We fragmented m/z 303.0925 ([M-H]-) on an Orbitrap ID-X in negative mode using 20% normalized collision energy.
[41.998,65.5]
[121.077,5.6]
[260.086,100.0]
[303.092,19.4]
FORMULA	C14H16N4O2S
SMILES	NC(=O)c1ccc(C(=O)N2CCC(c3ncc[nH]3)CC2)s1
